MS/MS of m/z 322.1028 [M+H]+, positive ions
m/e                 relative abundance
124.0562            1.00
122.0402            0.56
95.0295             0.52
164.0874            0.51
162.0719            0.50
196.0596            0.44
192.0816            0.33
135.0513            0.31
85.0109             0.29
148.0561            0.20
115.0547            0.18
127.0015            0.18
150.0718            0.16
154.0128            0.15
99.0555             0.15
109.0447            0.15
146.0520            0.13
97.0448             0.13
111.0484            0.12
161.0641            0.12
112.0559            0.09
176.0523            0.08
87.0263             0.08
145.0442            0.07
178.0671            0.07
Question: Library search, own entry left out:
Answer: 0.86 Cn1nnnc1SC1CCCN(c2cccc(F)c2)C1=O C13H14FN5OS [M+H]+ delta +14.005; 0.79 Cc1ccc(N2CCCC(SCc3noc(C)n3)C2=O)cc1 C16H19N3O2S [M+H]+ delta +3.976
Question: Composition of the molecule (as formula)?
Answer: C15H16FN3O2S
Question: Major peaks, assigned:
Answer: 196.0596 C10H11FNS+, 192.0816 C11H11FNO+, 164.0874 C10H11FN+, 162.0719 C10H9FN+, 124.0562 C7H7FN+, 122.0402 C7H5FN+, 95.0295 C6H4F+, 85.0109 C4H5S+
Question: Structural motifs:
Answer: lactam; thioether; benzene ring; aryl fluoride
Question: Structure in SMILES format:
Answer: Cc1nc(CSC2CCCN(c3cccc(F)c3)C2=O)no1
Question: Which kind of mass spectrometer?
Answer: Bruker timsTOF Pro 2
Question: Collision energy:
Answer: 60 eV
Question: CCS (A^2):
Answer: 169.8
